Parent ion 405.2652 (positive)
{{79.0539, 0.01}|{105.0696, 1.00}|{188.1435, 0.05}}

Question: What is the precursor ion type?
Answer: [M+H]+
Question: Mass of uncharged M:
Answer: 404.2576
Question: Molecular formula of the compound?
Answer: C25H32N4O
Question: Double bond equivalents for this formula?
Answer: 12
Question: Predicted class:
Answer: Piperidines / Benzylpiperidines
Question: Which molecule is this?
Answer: TBPB
Question: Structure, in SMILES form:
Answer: Cc1ccccc1CN1CCC(N2CCC(n3c(=O)[nH]c4ccccc43)CC2)CC1
Question: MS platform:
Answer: Orbitrap ID-X
Question: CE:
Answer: NCE 60%
